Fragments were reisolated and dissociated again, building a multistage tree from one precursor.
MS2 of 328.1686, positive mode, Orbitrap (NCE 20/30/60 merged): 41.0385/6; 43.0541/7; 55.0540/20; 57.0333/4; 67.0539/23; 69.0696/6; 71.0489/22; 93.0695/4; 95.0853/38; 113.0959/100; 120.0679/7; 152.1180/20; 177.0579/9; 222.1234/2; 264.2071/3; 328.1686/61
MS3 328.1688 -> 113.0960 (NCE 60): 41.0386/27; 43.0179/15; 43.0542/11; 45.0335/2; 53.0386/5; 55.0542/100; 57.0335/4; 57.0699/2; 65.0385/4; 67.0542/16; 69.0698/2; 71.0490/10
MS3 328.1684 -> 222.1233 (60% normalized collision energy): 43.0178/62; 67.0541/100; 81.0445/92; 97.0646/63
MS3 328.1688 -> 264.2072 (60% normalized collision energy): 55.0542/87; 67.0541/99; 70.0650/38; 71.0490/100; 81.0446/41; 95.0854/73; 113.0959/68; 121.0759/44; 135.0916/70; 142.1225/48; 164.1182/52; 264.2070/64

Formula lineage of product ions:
C15H26N3O3S+ -(C8H13N3O2S)-> C7H13O+
Q: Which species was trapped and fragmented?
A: [M+H]+
Q: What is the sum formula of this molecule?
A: C15H25N3O3S
Q: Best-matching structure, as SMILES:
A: O=S(=O)(CCC1CCCOC1)N1CCCC(c2ccn[nH]2)C1
